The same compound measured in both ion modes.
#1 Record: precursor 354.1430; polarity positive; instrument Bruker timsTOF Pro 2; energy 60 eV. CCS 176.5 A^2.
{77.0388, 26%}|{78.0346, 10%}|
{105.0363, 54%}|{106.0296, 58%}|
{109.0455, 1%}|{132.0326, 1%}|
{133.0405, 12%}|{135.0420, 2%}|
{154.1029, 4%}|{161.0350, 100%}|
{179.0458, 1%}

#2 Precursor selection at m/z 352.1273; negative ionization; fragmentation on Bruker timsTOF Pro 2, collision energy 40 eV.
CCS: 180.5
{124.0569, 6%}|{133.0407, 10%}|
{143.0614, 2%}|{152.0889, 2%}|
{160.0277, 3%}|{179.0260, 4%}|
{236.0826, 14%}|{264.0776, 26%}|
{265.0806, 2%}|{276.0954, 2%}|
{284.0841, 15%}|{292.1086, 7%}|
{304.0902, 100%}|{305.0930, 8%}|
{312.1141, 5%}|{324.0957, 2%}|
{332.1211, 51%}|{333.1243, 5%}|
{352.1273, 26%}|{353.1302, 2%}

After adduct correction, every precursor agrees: 353.1357 from 354.1430 as [M+H]+; 353.1346 from 352.1273 as [M-H]-.
FORMULA: C17H18F3N3O2
FRAGMENTS: from the [M-H]- precursor, 332.1211 C17H16F2N3O2-, 304.0902 C15H12F2N3O2-, 284.0841 C15H11FN3O2-, 236.0826 C14H10N3O-, 133.0407 C7H5N2O-
SMILES: O=C(c1cc(-c2ccco2)[nH]n1)N1CCC(C(F)(F)F)C2(CCC2)C1
